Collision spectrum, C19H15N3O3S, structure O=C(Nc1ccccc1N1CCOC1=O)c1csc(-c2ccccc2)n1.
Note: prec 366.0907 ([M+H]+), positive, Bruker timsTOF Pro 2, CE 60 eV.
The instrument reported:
77.0387:88[C6H5+] 84.9742:75 89.0387:59[C7H5+] 116.0500:498[C8H6N+] 119.0609:79[C7H7N2+] 121.0108:29 128.0500:91[C9H6N+] 133.0112:215 156.0691:26 157.0768:27 160.0221:999[C9H6NS+] 162.0179:52[C8H4NO3+] 168.0692:44 169.0757:28 188.0171:405[C10H6NOS+] 190.0135:25
Collision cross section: 181.4
